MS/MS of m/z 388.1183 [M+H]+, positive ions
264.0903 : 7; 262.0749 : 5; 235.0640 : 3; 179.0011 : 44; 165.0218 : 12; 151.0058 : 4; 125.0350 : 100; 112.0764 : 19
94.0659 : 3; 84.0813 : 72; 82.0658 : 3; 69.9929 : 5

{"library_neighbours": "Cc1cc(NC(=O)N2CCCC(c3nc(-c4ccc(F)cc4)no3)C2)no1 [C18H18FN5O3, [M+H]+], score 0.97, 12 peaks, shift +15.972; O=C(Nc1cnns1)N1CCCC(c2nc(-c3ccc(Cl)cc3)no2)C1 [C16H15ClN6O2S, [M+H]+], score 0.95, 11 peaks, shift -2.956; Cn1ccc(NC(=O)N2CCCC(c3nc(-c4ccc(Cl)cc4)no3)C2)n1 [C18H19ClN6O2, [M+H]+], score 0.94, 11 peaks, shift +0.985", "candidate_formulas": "C10H16F3N7O6 (-1.0 ppm), C18H18ClN5O3 (+3.1 ppm), C10H23Cl2N9OS (-3.4 ppm); 132 CHNOPSFCl formulas within 10 ppm", "formula": "C18H18ClN5O3", "smiles": "Cc1cc(NC(=O)N2CCCC(c3nc(-c4ccc(Cl)cc4)no3)C2)no1", "instrument": "Bruker timsTOF Pro 2", "collision_energy": "40 eV", "ccs": "183.6"}
